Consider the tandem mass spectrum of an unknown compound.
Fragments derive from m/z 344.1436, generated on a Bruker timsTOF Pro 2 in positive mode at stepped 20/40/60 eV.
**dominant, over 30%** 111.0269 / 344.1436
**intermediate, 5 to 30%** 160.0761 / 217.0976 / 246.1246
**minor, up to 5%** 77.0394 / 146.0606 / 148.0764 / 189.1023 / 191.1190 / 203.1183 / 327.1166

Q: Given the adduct [M+H]+, what is the neutral mass? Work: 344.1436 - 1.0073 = 343.1363 Da.
formula_candidates=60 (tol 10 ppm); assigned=C18H21N3O2S; error=+2.6 ppm; rdbe=10
Fragment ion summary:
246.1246 C13H16N3O2+, loss of C5H6S
217.0976 C12H13N2O2+, loss of C6H9NS
160.0761 C10H10NO+, loss of C8H12N2OS
148.0764 C9H10NO+, loss of C9H12N2OS
111.0269 C6H7S+, loss of C12H15N3O2
77.0394 C6H5+, loss of C12H17N3O2S
Give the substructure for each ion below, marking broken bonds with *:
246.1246 *CNC(=O)N1CC2CC(C1)c1cccc(=O)n1C2
217.0976 *C(=O)N1CC2CC(C1)c1cccc(=O)n1C2
148.0764 *C1CC(*)c2cccc(=O)n2C1
111.0269 *Cc1cscc1C
Hence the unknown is n12c(cccc1=O)C1CC(CN(C(=O)NCc3cscc3C)C1)C2, corresponding to C18H21N3O2S.
Stereochemistry: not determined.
